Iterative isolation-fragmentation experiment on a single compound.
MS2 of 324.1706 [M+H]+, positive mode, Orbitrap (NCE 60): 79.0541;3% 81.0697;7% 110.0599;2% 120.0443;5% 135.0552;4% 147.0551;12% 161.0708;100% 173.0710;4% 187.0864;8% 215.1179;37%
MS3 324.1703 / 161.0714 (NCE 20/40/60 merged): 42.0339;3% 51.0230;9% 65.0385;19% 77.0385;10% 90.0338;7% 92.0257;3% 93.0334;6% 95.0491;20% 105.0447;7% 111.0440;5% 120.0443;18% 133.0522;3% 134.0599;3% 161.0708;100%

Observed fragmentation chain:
C19H22N3O2+, minus C10H13NO gives C9H9N2O+
Question: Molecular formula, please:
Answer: C19H21N3O2
Question: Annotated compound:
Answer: 2-(3-{[(2-methylpyridin-4-yl)oxy]methyl}piperidin-1-yl)-1,3-benzoxazole
Question: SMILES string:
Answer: Cc1cc(OCC2CCCN(c3nc4ccccc4o3)C2)ccn1
